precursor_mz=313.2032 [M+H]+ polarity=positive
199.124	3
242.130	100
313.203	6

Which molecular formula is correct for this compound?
C18H24N4O
Give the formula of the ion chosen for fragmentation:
C18H25N4O+
For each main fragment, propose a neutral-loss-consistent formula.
242.130 C14H16N3O+; 199.124 C13H15N2+
Which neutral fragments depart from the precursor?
C4H9N (pyrrolidine) to 242.130
functional_groups:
urea, benzene ring, pyrrolidine, imidazole
Assigned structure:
O=C(NCc1nccn1CCCc1ccccc1)N1CCCC1
MS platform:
Bruker timsTOF Pro 2
Energy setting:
20 eV
